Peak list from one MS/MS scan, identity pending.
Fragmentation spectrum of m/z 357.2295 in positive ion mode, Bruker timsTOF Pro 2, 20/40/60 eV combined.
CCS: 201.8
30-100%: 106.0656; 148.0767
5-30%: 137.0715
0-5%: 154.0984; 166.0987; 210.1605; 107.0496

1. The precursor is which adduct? [M+H]+
2. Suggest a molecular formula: C20H28N4O2
3. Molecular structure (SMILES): CC(=O)Nc1ccc(CNC(=O)c2cc(C(C)C)n(C(C)(C)C)n2)cc1
4. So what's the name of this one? 1-tert-butyl-N-[(4-acetamidophenyl)methyl]-5-(propan-2-yl)-1H-pyrazole-3-carboxamide
